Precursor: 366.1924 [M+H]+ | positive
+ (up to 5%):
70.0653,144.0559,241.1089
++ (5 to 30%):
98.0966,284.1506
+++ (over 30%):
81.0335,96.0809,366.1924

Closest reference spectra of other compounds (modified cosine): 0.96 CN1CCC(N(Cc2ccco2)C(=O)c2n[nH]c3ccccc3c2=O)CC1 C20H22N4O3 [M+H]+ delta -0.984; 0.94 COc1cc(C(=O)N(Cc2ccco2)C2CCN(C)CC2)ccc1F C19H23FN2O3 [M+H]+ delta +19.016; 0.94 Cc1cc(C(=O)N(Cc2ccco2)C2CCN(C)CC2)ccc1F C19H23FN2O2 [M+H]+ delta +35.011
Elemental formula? C20H23N5O2
What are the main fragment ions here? 284.1506 C15H18N5O+; 241.1089 C13H13N4O+; 144.0559 C8H6N3+; 98.0966 C6H12N+; 96.0809 C6H10N+; 81.0335 C5H5O+; 70.0653 C4H8N+
Proposed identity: N-[(furan-2-yl)methyl]-N-(1-methylpiperidin-4-yl)-6-(1H-pyrazol-1-yl)pyridine-2-carboxamide
SMILES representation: CN1CCC(N(Cc2ccco2)C(=O)c2cccc(-n3cccn3)n2)CC1
Which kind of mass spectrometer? Bruker timsTOF Pro 2
Energy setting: 20/40/60 eV combined
CCS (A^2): 185.4
